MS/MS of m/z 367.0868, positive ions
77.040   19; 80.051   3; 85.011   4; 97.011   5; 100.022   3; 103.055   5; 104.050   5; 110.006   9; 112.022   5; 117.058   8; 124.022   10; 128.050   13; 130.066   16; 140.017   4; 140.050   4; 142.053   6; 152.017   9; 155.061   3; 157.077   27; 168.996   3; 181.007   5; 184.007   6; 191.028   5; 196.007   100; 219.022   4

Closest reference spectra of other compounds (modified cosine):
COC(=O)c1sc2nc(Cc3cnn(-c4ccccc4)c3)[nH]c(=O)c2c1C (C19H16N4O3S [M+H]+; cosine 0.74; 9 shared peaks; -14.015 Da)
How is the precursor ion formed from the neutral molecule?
[M+H]+
Deduce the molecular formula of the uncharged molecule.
C18H14N4O3S
What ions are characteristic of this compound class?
77.040 = phenyl
Any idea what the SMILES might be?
Cc1c(C(=O)O)sc2nc(Cc3cnn(-c4ccccc4)c3)[nH]c(=O)c12
MS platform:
Bruker timsTOF Pro 2
Energy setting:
60 eV
Collision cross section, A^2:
191.8
